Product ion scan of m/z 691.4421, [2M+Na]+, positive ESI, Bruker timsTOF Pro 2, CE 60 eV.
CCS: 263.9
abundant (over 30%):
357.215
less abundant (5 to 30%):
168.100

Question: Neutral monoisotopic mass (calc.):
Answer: 334.2256
Question: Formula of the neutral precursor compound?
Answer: C19H30N2O3
Question: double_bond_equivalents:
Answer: 6
Question: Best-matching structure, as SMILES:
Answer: CC(O)CC1COCCN1C(=O)NCC(C)(C)Cc1ccccc1
